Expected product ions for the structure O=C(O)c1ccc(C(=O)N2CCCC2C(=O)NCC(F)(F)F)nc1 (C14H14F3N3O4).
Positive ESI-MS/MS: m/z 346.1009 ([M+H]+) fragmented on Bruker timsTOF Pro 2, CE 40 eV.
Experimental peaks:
strong (>30%): 122.0242 150.0190 219.0769
medium (5-30%): 140.0348
weak (<5%): 168.0297
